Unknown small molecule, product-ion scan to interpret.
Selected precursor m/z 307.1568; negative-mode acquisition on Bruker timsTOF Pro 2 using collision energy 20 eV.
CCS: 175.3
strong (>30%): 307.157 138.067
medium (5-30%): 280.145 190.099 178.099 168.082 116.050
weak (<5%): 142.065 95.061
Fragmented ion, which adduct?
[M-H]-
Mass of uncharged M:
308.1637
Precursor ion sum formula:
C18H19N4O-
Main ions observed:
280.145 C17H18N3O-; 190.099 C10H12N3O-; 178.099 C9H12N3O-; 168.082 C12H10N-; 138.067 C6H8N3O-; 116.050 C8H6N-
What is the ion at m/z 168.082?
C12H10N-
Precursor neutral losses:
CHN (hydrogen cyanide) to 280.145
Neutral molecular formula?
C18H20N4O
RDB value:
11
Annotated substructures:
amide; nitrile; benzene ring; pyrrolidine; pyrazole
Structure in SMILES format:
Cc1[nH]nc(C(=O)N2CCCC2C(C#N)c2ccccc2)c1C
